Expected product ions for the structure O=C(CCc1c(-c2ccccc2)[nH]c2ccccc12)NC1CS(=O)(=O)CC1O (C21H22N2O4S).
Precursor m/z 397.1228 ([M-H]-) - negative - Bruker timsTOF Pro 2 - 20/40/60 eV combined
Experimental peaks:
# MZ,height,ion
63.963,23,O2S-
78.986,100,CH3O2S-
94.030,6,C5H4NO-
112.040,5,C5H6NO2-
192.080,2,C14H10N-
218.097,7,C16H12N-
263.119,15,C17H15N2O-
317.130,60,C20H17N2O2-
397.123,30,C21H21N2O4S-
CCS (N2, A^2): 188.1
